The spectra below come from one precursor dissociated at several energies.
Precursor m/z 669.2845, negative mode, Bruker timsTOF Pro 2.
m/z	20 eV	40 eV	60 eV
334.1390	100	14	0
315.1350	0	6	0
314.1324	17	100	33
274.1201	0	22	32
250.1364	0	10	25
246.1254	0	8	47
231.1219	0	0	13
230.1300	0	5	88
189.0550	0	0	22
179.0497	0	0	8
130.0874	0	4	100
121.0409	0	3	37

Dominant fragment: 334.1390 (C14H19F3N3O3-) at low energy, 130.0874 (C6H12NO2-) at high energy.
By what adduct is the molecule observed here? [2M-H]-
Write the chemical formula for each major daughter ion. 334.1390 C14H19F3N3O3-; 314.1324 C14H18F2N3O3-; 274.1201 C14H16N3O3-; 250.1364 C13H17FN3O-; 230.1300 C13H16N3O-; 130.0874 C6H12NO2-
MolecularFormula: C14H20F3N3O3
Top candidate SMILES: c1cn(C)c(C(CC(=O)NC(CC(C)C)C(=O)O)C(F)(F)F)n1
So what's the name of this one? (2S)-4-methyl-2-[4,4,4-trifluoro-3-(1-methyl-1H-imidazol-2-yl)butanamido]pentanoic acid
